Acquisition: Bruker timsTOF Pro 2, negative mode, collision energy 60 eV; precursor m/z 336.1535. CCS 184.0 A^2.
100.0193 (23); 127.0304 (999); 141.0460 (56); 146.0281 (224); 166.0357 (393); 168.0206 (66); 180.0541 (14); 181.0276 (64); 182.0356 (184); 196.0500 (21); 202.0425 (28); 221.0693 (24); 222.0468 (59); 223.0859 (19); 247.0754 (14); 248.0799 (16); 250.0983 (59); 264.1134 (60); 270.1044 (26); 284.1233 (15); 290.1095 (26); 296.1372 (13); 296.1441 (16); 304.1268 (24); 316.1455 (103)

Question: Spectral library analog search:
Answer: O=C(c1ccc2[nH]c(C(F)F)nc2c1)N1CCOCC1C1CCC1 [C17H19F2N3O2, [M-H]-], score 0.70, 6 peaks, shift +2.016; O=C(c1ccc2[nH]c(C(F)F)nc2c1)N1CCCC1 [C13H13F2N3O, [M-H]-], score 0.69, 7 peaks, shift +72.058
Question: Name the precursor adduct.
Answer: [M-H]-
Question: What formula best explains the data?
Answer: C17H21F2N3O2
Question: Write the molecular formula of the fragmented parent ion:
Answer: C17H20F2N3O2-
Question: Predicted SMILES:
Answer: O(C)C1CCN(C(=O)c2ccc3[nH]c(C(F)F)nc3c2)CC1(C)C
